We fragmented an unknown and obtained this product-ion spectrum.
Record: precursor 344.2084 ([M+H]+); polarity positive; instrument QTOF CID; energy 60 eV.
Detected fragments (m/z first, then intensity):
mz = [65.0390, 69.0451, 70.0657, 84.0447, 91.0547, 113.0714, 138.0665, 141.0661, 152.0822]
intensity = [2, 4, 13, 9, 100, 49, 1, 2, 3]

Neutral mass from [M+H]+: 344.2084 - 1.0073 = 343.2011 Da.
Formula: C18H25N5O2, +0.9 ppm, RDBE 9 (one of 28 candidates at 10 ppm).
My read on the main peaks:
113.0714 C5H9N2O+, loss of C13H17N3O
91.0547 C7H7+, loss of C11H19N5O2; benzyl/tropylium
84.0447 C4H6NO+, loss of C14H20N4O
70.0657 C4H8N+, loss of C14H18N4O2
69.0451 C3H5N2+, loss of C15H21N3O2
Structural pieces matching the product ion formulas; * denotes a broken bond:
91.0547 *Cc1ccccc1
69.0451 *n1ccnc1
Candidate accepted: CCN(Cc1ccccc1)C(=O)CNC(=O)NC(C)Cn1ccnc1, C18H25N5O2.
